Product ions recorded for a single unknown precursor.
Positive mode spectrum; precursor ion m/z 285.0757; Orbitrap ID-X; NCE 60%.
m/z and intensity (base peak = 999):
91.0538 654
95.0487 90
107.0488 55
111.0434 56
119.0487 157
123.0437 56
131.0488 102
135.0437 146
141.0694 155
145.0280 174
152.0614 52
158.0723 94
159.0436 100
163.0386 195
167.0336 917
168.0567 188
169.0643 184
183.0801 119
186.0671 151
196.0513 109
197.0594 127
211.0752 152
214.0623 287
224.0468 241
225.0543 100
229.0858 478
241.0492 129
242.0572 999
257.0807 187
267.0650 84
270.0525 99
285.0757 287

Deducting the [M+H]+ adduct from the precursor gives 285.0757 - 1.0073 = 284.0684 Da.
23 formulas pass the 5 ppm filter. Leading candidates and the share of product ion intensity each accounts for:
C16H12O5 -0.2 ppm, 100%
C7H14FN4O5P -0.6 ppm, 96%
C14H14F2O2S +0.6 ppm, 94%
C9H12N6O3S -2.6 ppm, 95%
Record: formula C16H12O5; mass accuracy -0.2 ppm; RDBE 11; chosen by fragment support.
With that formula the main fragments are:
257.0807 C15H13O4+, loss of carbon monoxide (CO)
242.0572 C14H10O4+, loss of C2H3O
241.0492 C14H9O4+, loss of C2H4O
224.0468 C14H8O3+, loss of C2H5O2
211.0752 C14H11O2+, loss of C2H2O3
163.0386 C9H7O3+, loss of C7H6O2
145.0280 C9H5O2+, loss of C7H8O3
135.0437 C8H7O2+, loss of C8H6O3
119.0487 C8H7O+, loss of C8H6O4
Portions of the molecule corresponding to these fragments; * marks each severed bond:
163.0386 *c1cc(O)c2c(=O)c(*)coc2c1
Matched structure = Prunetin, C16H12O5, c1(OC)cc(O)c2c(=O)c(-c3ccc(O)cc3)coc2c1
Positional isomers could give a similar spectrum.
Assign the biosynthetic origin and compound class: Shikimates and Phenylpropanoids / Isoflavonoids
